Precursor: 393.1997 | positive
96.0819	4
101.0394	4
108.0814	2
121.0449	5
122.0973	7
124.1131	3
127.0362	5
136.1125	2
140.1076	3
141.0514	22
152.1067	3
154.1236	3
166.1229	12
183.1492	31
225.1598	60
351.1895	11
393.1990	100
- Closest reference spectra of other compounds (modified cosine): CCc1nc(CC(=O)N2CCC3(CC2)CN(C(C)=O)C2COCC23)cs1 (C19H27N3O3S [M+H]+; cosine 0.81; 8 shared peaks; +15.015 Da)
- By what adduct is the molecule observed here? [M+H]+
- What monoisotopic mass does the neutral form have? 392.1911
- Possible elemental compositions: C23H30ClFO2 (+1.5 ppm), C15H28F4N2O5 (-2.6 ppm), C13H31ClF2N6OS (-3.2 ppm), C21H26F2N2O3 (+3.2 ppm), C18H30ClF5O (+4.8 ppm); 83 CHNOPSFCl formulas within 10 ppm
- Molecular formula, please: C21H26F2N2O3
- Groups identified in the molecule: amide; benzene ring; piperidine; pyrrolidine; aryl fluoride
- What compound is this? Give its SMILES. CC(=O)N1CC2(CCN(C(=O)CCc3cc(F)ccc3F)CC2)C2COCC21
- Instrument: Bruker timsTOF Pro 2
- Energy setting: 20/40/60 eV combined
- Collision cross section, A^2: 182.7
